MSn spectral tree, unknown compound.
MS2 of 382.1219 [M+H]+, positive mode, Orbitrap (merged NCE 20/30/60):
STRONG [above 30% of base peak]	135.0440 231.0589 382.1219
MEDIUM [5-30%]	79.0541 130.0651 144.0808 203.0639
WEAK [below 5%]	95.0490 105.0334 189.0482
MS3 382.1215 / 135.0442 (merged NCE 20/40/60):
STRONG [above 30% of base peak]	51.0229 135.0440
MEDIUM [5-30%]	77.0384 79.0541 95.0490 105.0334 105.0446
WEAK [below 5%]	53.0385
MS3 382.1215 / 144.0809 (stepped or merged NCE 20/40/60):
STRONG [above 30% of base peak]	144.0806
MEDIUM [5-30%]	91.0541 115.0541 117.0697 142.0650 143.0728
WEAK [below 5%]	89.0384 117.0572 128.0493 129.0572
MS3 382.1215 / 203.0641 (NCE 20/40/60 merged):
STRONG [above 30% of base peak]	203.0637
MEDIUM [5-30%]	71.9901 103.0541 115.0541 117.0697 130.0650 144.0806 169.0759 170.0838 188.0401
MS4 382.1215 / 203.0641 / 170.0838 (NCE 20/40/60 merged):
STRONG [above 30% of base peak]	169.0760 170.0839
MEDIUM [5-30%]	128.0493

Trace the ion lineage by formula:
C20H20N3O3S+, minus C12H13N3OS gives C8H7O2+
C20H20N3O3S+, minus C9H9NO3 gives C11H11N2S+, minus HS gives C11H10N2+
So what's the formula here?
C20H19N3O3S
Connectivity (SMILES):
Cc1ccccc1-n1ccnc1SCC(=O)NCc1ccc2c(c1)OCO2
